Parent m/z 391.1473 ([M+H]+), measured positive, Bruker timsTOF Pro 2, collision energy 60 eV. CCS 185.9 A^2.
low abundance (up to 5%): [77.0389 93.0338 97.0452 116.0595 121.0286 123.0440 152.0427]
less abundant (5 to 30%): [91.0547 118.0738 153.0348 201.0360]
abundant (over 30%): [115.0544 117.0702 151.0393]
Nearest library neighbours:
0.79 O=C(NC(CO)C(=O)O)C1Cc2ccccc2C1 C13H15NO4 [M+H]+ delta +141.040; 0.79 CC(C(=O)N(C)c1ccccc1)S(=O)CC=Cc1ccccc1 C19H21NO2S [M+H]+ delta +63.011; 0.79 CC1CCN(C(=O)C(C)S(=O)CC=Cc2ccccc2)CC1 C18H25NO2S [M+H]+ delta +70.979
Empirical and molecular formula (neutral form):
C20H20F2N2O4
Which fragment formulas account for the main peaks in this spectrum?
153.0348 C8H6FO2+; 151.0393 C8H7O3+; 117.0702 C9H9+; 115.0544 C9H7+; 91.0547 C7H7+
What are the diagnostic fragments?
91.0547 = benzyl/tropylium, 77.0389 = phenyl
Compute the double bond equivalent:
11
Structure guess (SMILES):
CN(C(=O)NCc1cc2c(cc1OC(F)F)OCO2)C1CCc2ccccc21
